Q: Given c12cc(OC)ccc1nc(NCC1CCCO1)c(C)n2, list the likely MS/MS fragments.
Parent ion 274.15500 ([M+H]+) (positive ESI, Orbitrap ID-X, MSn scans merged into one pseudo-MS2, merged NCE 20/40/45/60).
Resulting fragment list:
| m/z | rel. int. | ion |
|---|---|---|
| 274.15578 | 12 | C15H20N3O2+ |
| 202.09747 | 13 | C11H12N3O+ |
| 190.09747 | 100 | C10H12N3O+ |
| 189.08970 | 16 | C10H11N3O+ |
| 175.07406 | 14 | C9H9N3O+ |
| 174.06622 | 11 | C9H8N3O+ |
| 173.07096 | 63 | C10H9N2O+ |
| 147.07900 | 13 | C8H9N3+ |
| 117.02091 | 23 |  |
| 95.04910 | 13 |  |
| 77.03853 | 12 | C6H5+ |
| 62.01508 | 18 |  |
